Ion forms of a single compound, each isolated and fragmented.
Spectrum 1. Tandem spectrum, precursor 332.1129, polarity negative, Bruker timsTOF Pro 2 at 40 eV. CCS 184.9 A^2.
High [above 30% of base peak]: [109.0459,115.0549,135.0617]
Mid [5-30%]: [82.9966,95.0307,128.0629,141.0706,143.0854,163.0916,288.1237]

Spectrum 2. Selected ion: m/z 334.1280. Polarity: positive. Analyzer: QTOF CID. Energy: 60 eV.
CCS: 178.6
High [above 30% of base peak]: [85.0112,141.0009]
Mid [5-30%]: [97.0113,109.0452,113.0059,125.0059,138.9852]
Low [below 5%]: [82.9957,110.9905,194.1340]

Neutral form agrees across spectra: 333.1202 from 332.1129 as [M-H]-, 333.1207 from 334.1280 as [M+H]+.
Formula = C18H20FNO2S
Fragments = from the [M+H]+ precursor, 141.0009 C6H5O2S+, 138.9852 C6H3O2S+, 125.0059 C6H5OS+, 113.0059 C5H5OS+, 85.0112 C4H5S+
Smiles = O=C(O)c1sccc1CN1CCC(Cc2ccccc2F)CC1
